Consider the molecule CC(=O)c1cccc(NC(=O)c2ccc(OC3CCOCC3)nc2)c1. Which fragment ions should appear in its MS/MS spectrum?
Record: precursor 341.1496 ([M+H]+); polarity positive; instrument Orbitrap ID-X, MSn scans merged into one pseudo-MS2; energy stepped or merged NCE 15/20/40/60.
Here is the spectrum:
-----
43.0177   7
51.0229   5
54.0337   6
66.0337   10
67.0538   6
77.0385   5
85.0644   5
91.0541   3
94.0286   15
94.0649   23
112.0391   5
122.0234   100
136.0755   4
215.0815   17
257.0918   97
341.1479   7
-----
